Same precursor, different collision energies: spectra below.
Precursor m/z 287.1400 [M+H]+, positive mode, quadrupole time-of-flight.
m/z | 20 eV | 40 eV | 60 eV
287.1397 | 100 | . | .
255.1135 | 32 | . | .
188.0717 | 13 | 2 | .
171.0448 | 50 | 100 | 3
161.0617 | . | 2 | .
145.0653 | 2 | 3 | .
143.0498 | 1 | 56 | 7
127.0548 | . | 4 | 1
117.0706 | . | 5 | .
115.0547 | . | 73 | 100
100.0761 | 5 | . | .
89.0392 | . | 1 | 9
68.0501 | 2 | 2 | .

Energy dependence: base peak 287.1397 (C16H19N2O3+) at low CE -> 115.0547 (C9H7+) at high CE.
- Main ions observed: 255.1135 C15H15N2O2+; 188.0717 C11H10NO2+; 171.0448 C11H7O2+; 143.0498 C10H7O+; 115.0547 C9H7+
- Neutral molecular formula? C16H18N2O3
- Structure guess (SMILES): COC1CNCC1NC(=O)c1cccc(-c2ccoc2)c1
- Record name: 3-(furan-3-yl)-N-(4-methoxypyrrolidin-3-yl)benzamide
